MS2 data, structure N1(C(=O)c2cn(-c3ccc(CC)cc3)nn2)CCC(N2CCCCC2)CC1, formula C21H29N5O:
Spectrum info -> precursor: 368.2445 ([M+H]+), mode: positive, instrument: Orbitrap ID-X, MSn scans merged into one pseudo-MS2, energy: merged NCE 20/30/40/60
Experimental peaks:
55.0542  178 (C4H7+); 85.0759  154; 130.0650  246; 159.0677  349; 167.1543  497 (C10H19N2+); 172.0757  169; 174.0913  806; 368.2441  1000 (C21H30N5O+)
